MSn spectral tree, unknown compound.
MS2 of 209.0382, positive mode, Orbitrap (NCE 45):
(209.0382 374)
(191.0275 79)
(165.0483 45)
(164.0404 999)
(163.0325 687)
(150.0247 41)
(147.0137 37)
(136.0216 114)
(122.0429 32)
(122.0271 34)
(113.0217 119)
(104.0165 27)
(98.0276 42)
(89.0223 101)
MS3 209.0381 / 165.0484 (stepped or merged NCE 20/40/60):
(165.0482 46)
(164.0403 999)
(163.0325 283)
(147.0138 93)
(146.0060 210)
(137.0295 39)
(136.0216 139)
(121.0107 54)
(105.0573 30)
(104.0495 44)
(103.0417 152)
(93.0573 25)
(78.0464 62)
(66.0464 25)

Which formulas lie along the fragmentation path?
C9H9N2O2S+, minus CO2 gives C8H9N2S+
Question: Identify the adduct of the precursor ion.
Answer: [M+H]+
Question: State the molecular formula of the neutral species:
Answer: C9H8N2O2S
Question: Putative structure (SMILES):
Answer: Nc1nc2ccc(CC(=O)O)cc2s1
